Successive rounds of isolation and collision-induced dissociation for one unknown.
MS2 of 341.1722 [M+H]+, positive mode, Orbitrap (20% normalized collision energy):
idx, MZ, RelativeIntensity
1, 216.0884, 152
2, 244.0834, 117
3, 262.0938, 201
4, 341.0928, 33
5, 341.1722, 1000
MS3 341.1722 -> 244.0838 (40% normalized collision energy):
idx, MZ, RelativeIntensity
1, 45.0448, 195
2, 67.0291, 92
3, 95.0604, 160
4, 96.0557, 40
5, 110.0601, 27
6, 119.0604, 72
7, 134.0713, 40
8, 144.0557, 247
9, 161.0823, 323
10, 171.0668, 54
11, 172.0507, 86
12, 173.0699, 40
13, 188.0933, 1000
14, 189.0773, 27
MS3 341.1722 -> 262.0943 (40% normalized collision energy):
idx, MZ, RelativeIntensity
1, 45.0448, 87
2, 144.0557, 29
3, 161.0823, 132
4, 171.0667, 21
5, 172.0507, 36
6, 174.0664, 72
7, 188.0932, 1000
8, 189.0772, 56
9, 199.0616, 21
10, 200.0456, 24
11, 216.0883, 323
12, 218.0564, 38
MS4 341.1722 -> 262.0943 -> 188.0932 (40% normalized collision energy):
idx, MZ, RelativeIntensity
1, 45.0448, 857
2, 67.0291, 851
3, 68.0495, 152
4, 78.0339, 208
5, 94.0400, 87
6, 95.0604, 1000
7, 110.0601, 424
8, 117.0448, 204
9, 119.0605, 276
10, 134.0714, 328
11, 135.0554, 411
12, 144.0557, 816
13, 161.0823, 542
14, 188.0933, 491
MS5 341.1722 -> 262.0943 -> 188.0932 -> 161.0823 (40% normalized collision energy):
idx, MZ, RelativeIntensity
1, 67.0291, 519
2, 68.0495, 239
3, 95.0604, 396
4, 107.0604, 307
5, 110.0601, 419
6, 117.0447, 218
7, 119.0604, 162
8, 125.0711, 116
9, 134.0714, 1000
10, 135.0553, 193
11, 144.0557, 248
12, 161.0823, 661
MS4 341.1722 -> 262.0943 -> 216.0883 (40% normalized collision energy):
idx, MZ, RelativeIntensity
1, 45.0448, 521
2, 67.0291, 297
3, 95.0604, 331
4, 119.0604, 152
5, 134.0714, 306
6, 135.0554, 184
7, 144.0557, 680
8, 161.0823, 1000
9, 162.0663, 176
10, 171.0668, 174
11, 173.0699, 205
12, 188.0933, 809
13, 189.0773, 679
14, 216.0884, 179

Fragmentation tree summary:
C17H21N6O2+ -(C6H11N)-> C11H10N5O2+
C17H21N6O2+ -(C3H11O2)-> C14H10N6+ -(C5N)-> C9H10N5+ -(CHN)-> C8H9N4+
Formula	C17H20N6O2
Name	Tomivosertib
Smiles	Cc1cc(Nc2cc(N)ncn2)c(=O)n2c1C(=O)NC21CCCCC1
